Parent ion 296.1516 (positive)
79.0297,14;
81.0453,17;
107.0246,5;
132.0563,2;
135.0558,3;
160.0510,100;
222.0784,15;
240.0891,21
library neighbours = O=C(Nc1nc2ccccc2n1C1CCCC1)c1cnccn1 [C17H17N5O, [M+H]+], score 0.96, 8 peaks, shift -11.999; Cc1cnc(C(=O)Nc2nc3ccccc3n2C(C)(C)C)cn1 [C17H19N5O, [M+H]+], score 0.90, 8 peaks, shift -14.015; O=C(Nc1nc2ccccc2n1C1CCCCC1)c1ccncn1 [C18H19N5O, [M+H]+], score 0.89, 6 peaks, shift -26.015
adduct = [M+H]+
formula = C16H17N5O
smiles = CC(C)(C)n1c(NC(=O)c2cnccn2)nc2ccccc21
instrument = Bruker timsTOF Pro 2
collision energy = 40 eV
ccs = 165.5
